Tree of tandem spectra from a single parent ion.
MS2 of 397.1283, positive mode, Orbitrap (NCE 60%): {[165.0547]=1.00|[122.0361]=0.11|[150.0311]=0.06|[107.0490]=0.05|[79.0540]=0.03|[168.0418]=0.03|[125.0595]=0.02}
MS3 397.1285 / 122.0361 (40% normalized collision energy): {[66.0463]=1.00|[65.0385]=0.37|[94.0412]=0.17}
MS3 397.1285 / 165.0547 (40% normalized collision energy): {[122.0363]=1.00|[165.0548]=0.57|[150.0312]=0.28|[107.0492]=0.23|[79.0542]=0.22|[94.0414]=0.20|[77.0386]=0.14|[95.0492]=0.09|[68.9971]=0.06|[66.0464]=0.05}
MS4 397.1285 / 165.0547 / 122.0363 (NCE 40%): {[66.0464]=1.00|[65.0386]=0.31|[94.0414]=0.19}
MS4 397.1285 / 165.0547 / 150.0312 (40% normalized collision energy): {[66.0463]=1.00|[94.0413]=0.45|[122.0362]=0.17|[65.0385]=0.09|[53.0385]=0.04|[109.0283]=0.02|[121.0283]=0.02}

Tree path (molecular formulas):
C22H21O7+, minus C15H15O5 gives C7H6O2+
C22H21O7+, minus C13H12O4 gives C9H9O3+, minus C2H3O gives C7H6O2+
C22H21O7+, minus C13H12O4 gives C9H9O3+, minus CH3 gives C8H6O3+
adduct: [M+H]+
formula: C22H20O7
class: Organoheterocyclic compounds / Azaphilones
np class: Polyketides > Chromanes
smiles: CC=CC1=CC2=CC(=O)C(C)(OC(=O)c3c(C)cc(O)cc3OC)C(=O)C2=CO1
name: [7-methyl-6,8-dioxo-3-[(E)-prop-1-enyl]isochromen-7-yl] 4-hydroxy-2-methoxy-6-methylbenzoate
